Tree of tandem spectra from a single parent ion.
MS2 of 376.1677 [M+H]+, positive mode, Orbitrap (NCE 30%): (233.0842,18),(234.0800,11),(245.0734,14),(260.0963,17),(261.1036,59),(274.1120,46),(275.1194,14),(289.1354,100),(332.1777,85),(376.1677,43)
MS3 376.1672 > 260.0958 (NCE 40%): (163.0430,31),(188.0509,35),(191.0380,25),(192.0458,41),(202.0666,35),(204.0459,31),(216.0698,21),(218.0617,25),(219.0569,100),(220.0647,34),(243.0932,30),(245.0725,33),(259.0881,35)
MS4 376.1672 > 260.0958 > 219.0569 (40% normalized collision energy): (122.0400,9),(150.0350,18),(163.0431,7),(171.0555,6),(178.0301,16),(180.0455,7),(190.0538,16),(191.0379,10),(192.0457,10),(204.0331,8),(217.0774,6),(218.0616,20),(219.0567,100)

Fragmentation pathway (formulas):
C19H23FN3O4+ -(C5H10NO2)-> C14H13FN2O2+ -(C3H5)-> C11H8FN2O2+
Formula: C19H22FN3O4
Class: Quinoline carboxylic acids
Name: Gatifloxacin
Smiles: COc1c(N2CCNC(C)C2)c(F)cc2c(=O)c(C(=O)O)cn(C3CC3)c12
